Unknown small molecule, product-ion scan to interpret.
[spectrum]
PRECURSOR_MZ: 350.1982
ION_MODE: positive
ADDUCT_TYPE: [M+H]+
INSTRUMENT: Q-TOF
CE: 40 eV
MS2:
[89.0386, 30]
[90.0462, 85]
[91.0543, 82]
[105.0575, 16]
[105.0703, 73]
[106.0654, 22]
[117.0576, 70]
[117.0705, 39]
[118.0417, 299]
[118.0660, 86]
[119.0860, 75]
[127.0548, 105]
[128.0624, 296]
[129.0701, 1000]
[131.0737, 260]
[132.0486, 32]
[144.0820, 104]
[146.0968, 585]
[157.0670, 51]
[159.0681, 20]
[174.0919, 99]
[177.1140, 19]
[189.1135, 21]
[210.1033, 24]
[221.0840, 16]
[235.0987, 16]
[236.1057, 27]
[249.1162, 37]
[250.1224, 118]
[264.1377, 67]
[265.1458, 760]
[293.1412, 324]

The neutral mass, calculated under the [M+H]+ assumption, is 350.1982 - 1.0073 = 349.1909 Da.
10 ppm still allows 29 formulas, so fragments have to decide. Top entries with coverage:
C20H23N5O +1.9 ppm, 99%
C18H28N3O2P -2.8 ppm, 94%
C19H27NO5 +5.7 ppm, 94%
C20H28FNOS +9.6 ppm, 95%
Note: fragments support C20H23N5O best. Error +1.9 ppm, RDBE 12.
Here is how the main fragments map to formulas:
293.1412 C17H17N4O+, loss of C3H7N
265.1458 C16H17N4+, loss of C4H7NO
146.0968 C10H12N+, loss of C10H12N4O
144.0820 C10H10N+, loss of C10H14N4O
131.0737 C9H9N+, loss of C11H15N4O
Each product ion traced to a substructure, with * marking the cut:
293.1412 *C(=O)c1ccc(CNc2nnc(CC)c(CC)c2C#N)cc1
265.1458 *c1ccc(CNc2nnc(CC)c(CC)c2C#N)cc1
Annotation: CCc1nnc(NCc2ccc(C(=O)NC3CC3)cc2)c(C#N)c1CC, C20H23N5O
